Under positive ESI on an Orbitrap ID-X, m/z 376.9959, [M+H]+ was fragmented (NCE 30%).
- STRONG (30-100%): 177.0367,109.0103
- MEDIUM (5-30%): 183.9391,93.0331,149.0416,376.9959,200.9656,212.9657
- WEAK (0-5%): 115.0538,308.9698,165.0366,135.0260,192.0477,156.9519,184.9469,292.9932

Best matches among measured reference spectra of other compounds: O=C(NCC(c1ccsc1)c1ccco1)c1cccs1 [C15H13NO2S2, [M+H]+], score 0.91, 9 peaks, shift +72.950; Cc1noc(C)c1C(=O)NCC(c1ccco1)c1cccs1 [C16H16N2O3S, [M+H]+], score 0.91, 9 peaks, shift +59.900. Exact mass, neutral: 375.9881. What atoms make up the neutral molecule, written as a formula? C16H13BrN2O2S. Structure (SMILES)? O=C(NCC(c1ccsc1)c1ccco1)c1cncc(Br)c1.
